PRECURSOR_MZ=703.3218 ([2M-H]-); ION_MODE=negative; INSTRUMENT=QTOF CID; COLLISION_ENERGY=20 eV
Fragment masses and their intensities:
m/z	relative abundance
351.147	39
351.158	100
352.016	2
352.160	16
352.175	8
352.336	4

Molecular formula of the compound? C18H20N6O2. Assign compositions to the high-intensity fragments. 351.158 C18H19N6O2-. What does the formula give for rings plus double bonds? 12.
